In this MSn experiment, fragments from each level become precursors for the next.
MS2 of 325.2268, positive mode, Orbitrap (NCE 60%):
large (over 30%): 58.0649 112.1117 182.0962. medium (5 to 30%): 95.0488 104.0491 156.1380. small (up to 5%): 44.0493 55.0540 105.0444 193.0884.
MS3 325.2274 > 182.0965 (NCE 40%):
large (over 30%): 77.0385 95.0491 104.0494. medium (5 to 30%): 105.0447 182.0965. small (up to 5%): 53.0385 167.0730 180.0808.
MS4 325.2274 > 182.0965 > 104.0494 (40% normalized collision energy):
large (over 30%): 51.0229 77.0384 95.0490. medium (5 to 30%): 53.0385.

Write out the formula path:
C21H29N2O+ -(C8H17NO)-> C13H12N+ -(C6H6)-> C7H6N+
Anyone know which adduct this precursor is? [M+H]+. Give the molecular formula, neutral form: C21H28N2O. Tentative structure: OC(CN1CCCCCC1)CN(c1ccccc1)c1ccccc1. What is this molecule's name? 1-(1-azepanyl)-3-(diphenylamino)-2-propanol.
